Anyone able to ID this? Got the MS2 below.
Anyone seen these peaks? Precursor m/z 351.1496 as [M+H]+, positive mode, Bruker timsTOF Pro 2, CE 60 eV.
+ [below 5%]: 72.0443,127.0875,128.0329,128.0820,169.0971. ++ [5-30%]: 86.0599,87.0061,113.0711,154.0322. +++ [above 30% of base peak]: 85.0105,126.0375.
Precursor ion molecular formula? C16H23N4O3S+. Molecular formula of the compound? C16H22N4O3S. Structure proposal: Cc1nc(CC(=O)N2CCOC(c3nnc(C(C)C)o3)C2)c(C)s1.
